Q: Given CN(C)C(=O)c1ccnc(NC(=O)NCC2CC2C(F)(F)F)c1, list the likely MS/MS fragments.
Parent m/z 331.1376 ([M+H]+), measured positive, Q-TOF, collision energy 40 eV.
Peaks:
72.0450 46 C3H6NO+
94.0531 23
95.0610 54
103.0361 65 C5H5F2+
109.0764 24 C6H9N2+
121.0403 49
123.0426 30 C5H6F3+
123.0564 70
131.0613 87
138.1030 28 C7H12N3+
147.0197 44 C7H3N2O2+
148.0877 89
149.0719 260
166.0983 999
174.0669 35
192.0775 704 C9H10N3O2+
